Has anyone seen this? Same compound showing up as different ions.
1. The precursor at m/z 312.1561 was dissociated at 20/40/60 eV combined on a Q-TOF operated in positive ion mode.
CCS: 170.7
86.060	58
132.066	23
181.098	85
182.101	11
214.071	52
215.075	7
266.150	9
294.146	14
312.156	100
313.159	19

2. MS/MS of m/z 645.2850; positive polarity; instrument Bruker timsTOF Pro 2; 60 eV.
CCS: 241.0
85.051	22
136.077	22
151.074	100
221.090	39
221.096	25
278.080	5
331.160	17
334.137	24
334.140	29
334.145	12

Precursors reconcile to 311.1488 from 312.1561 as [M+H]+, 311.1479 from 645.2850 as [2M+Na]+.
Q: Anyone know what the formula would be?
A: C14H21N3O5
Q: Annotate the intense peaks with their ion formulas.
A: from the [2M+Na]+ precursor, 334.137 C14H21N3NaO5+; 136.077 C8H10NO+
Q: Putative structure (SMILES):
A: CC(C)(C)c1noc(CCC(=O)N2CCOCC2C(=O)O)n1
Q: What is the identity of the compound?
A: 4-[3-(3-tert-butyl-1,2,4-oxadiazol-5-yl)propanoyl]morpholine-3-carboxylic acid
